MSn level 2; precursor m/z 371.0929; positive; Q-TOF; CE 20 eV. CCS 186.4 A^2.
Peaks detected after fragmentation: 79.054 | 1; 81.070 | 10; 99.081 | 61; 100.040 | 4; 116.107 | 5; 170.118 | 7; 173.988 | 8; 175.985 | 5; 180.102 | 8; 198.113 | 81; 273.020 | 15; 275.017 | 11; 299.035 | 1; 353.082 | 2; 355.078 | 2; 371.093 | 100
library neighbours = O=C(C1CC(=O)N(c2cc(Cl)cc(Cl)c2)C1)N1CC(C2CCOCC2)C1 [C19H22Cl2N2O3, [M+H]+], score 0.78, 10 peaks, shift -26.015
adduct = [M+H]+
formula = C17H20Cl2N2O3
precursor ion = C17H21Cl2N2O3+
rdbe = 8
smiles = CC(NC(=O)C1CC(=O)N(c2cc(Cl)cc(Cl)c2)C1)C1CCCO1
